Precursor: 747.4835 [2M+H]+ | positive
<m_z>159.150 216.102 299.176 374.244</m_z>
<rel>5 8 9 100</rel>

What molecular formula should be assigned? C21H31N3O3
Resolved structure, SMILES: Cc1ccc(N2CCC(C(=O)N3CCC(OCCCN)CC3)C2=O)cc1C
Substance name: 3-[4-(3-aminopropoxy)piperidine-1-carbonyl]-1-(3,4-dimethylphenyl)pyrrolidin-2-one
Which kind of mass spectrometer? Bruker timsTOF Pro 2
Collision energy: 20/40/60 eV combined
Collision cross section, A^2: 264.5
